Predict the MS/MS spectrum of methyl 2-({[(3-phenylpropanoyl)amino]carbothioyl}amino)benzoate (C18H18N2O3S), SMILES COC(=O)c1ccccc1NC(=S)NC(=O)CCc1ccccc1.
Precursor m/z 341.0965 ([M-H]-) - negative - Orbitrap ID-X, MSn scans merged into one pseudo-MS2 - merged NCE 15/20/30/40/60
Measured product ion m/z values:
(41.998, 100) <CNO->; (57.976, 20) <CNS->; (115.030, 4); (130.066, 2) <C9H8N->; (131.050, 6) <C9H7O->; (148.076, 80) <C9H10NO->; (150.056, 3) <C8H8NO2->; (175.051, 17); (177.013, 24) <C8H5N2OS->; (341.096, 9) <C18H17N2O3S->
